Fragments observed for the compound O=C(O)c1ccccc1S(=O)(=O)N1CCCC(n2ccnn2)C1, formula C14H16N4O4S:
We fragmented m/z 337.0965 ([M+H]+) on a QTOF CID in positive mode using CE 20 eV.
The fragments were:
Peak m/z	Abundance	Annotation
84.0819	165	C5H10N+
184.0072	58	C7H6NO3S+
184.9914	211
196.0070	32	C8H6NO3S+
208.0070	51	C9H6NO3S+
250.0544	192	C12H12NO3S+
268.0645	1000	C12H14NO4S+
291.0806	24
319.0865	65	C14H15N4O3S+
337.0980	149	C14H17N4O4S+
CCS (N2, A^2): 169.9
